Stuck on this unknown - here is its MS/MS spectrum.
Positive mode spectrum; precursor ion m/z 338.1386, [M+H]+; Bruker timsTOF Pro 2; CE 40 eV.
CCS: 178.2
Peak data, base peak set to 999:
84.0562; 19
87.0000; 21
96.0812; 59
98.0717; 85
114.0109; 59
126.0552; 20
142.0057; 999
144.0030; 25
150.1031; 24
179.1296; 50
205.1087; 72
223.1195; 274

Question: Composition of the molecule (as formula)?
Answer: C15H20ClN5O2
Question: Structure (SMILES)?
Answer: Cn1cc(Cl)cc1C(=O)N1CCCC(O)(Cc2nncn2C)C1
Question: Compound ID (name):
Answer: 1-(4-chloro-1-methyl-1H-pyrrole-2-carbonyl)-3-[(4-methyl-4H-1,2,4-triazol-3-yl)methyl]piperidin-3-ol
